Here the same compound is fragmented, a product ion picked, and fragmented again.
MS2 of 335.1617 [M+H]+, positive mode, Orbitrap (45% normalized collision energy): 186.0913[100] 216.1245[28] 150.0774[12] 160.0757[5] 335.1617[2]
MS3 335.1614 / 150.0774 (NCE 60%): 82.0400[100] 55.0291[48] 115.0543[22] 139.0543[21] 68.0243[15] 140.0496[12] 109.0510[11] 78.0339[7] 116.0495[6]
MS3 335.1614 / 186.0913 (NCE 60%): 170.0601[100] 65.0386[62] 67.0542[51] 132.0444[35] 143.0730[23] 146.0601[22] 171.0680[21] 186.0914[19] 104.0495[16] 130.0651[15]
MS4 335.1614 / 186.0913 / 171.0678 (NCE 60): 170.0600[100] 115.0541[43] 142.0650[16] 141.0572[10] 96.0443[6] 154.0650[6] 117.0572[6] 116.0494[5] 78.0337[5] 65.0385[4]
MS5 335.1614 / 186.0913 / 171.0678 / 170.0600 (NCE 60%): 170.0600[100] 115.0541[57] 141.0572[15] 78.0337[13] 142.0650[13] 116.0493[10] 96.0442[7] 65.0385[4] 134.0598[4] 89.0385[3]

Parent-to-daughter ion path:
C18H19N6O+, minus C12H11NO gives C6H8N5+
C18H19N6O+, minus C6H7N5 gives C12H12NO+, minus CH3 gives C11H9NO+, minus H gives C11H8NO+
Which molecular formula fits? C18H18N6O. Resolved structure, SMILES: Cc1nnc2c(N3CCCC(c4nc5ccccc5o4)C3)nccn12.
